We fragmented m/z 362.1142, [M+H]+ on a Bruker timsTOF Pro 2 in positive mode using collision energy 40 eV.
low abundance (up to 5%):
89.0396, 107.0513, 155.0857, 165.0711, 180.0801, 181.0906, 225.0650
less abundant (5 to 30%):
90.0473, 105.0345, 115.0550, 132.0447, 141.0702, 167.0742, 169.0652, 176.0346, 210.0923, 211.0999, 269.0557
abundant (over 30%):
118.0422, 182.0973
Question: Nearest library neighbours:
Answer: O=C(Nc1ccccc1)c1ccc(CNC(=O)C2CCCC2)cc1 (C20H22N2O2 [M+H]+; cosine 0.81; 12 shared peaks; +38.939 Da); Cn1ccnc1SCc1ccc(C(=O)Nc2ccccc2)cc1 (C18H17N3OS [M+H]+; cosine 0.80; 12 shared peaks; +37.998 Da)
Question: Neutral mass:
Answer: 361.1063
Question: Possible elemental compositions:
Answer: C9H17F6N3O5 (-0.9 ppm), C20H15N3O4 (+1.8 ppm), C12H25ClNO7P (+3.3 ppm), C8H15F4N9OS (+3.6 ppm), C13H20FN5O2S2 (+7.4 ppm); 100 CHNOPSFCl formulas within 10 ppm
Question: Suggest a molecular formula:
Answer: C20H15N3O4
Question: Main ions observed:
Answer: 269.0557 C14H9N2O4+, 211.0999 C14H13NO+, 210.0923 C14H12NO+, 182.0973 C13H12N+, 90.0473 C7H6+
Question: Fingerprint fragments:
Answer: 105.0345 = benzoyl
Question: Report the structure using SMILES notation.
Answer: O=C(Nc1ccccc1)c1ccc(Cn2nc(-c3ccco3)oc2=O)cc1
Question: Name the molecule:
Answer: 4-{[5-(furan-2-yl)-2-oxo-2,3-dihydro-1,3,4-oxadiazol-3-yl]methyl}-N-phenylbenzamide
